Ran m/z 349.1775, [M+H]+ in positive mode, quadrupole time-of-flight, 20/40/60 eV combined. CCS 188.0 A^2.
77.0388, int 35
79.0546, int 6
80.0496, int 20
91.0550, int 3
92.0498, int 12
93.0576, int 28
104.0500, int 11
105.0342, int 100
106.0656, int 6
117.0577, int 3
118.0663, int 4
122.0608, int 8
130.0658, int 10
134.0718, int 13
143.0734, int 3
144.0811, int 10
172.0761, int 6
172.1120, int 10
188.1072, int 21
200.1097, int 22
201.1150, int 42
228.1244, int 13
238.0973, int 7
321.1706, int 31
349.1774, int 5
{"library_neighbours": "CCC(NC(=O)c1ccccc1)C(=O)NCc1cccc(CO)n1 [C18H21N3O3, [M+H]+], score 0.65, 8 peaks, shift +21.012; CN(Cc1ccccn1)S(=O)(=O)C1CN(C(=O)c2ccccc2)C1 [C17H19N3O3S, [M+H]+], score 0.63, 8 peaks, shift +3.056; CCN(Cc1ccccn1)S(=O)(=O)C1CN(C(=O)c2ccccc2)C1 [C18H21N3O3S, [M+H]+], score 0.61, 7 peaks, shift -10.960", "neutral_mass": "348.1699", "formula": "C19H20N6O", "precursor_ion": "C19H21N6O+", "smiles": "O=C(NC1(c2nnn(Cc3ccncc3)n2)CCCC1)c1ccccc1", "name": "N-(1-{2-[(pyridin-4-yl)methyl]-2H-1,2,3,4-tetrazol-5-yl}cyclopentyl)benzamide"}
